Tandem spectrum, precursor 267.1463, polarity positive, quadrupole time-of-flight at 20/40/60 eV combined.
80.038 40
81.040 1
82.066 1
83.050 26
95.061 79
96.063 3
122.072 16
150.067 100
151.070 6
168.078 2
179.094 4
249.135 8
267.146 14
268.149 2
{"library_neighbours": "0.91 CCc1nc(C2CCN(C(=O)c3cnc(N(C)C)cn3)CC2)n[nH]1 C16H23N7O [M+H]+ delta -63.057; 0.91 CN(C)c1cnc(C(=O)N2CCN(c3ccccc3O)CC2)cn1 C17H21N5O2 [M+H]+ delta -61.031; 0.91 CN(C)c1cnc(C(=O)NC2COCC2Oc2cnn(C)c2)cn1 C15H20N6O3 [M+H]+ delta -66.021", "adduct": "[M+H]+", "formula": "C12H18N4O3", "groups": "amide, alcohol", "smiles": "CN(C)c1cnc(C(=O)NCC2(O)CCOC2)cn1"}
